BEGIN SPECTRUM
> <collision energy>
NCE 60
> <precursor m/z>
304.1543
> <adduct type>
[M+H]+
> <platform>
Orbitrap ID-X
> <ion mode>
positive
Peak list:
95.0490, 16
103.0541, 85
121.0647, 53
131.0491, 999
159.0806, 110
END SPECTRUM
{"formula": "C17H21NO4", "fragments": "159.0806 C11H11O+; 131.0491 C9H7O+; 103.0541 C8H7+", "smiles": "O=C(NC1(C(=O)O)CCOCC1)c1ccc(C2CCC2)cc1"}
